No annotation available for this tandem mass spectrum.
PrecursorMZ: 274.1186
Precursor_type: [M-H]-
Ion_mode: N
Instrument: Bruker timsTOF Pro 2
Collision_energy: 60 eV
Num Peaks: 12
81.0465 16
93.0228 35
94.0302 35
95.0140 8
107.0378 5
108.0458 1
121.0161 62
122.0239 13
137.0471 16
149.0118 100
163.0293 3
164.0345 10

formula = C14H17N3O3
smiles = COc1cc(NC(=O)Cn2cc(C)cn2)cc(OC)c1
